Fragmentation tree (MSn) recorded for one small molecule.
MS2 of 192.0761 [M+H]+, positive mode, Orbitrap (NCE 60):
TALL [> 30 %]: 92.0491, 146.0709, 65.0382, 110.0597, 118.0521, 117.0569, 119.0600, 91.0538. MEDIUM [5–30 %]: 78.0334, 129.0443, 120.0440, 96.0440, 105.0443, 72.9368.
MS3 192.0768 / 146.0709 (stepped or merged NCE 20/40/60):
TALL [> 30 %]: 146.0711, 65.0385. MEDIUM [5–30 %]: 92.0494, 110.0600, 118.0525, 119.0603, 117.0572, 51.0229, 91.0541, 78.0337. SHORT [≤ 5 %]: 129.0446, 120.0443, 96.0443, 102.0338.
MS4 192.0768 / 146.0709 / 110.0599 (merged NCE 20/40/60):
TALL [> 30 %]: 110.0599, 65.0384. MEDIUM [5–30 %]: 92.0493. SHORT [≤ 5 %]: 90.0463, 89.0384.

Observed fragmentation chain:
C9H10N3O2+, minus CH2O2 gives C8H8N3+
Anyone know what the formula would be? C9H9N3O2
Proposed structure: O=C(O)Cn1nc(C)c2cccnc21
